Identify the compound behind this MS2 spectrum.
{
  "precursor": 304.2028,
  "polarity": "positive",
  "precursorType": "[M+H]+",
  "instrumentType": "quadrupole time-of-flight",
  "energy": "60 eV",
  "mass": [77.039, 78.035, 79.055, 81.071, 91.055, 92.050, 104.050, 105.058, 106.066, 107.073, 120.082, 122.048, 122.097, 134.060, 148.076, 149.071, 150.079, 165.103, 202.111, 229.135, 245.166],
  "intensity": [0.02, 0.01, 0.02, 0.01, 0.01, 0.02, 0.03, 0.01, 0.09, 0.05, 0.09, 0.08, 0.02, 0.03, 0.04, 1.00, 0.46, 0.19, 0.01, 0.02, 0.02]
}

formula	C17H25N3O2
smiles	CC(C)c1ccc(C(=O)NC2(CC(N)=O)CCCCC2)cn1
